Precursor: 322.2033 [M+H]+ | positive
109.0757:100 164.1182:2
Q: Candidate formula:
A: C19H23N5
Q: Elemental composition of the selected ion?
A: C19H24N5+
Q: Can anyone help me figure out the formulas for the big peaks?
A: 109.0757 C6H9N2+
Q: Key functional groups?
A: tertiary amine; benzene ring; imidazole; pyrazole
Q: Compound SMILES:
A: Cc1nn(C)cc1CN1CC(n2c(C3CC3)nc3ccccc32)C1
Q: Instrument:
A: Orbitrap ID-X
Q: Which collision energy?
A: 30% (normalized)
